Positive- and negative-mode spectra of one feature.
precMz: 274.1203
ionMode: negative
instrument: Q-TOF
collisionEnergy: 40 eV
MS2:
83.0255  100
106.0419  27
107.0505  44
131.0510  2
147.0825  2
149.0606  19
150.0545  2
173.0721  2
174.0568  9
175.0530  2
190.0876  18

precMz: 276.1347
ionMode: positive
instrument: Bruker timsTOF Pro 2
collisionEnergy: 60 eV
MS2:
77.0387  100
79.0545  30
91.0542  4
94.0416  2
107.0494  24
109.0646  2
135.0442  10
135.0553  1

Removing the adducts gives 275.1276 from 274.1203 as [M-H]-, 275.1274 from 276.1347 as [M+H]+.
1. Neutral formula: C14H17N3O3
2. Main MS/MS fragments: from the [M+H]+ precursor, 135.0442 C8H7O2+, 107.0494 C7H7O+, 91.0542 C7H7+, 79.0545 C6H7+, 77.0387 C6H5+
3. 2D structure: Cc1nc(C(C)(C)NC(=O)c2ccc(C)c(O)c2)no1
